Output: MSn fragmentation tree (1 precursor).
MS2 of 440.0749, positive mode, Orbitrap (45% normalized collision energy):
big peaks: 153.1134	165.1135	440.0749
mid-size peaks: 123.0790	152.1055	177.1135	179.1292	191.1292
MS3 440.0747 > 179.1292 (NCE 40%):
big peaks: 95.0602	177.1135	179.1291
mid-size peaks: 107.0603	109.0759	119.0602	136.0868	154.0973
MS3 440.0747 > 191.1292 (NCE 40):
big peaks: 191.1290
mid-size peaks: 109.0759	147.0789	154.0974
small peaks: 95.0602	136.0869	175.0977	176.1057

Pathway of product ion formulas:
C17H23BrN5O2S+ -(C8H8BrNO2S)-> C9H15N4+
C17H23BrN5O2S+ -(C7H8BrNO2S)-> C10H15N4+
- So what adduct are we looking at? [M+H]+
- Which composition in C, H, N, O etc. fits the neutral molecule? C17H22BrN5O2S
- Output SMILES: n1c(N(C)C)cc(C)nc1N1CCN(S(=O)(=O)c2ccc(Br)cc2)CC1
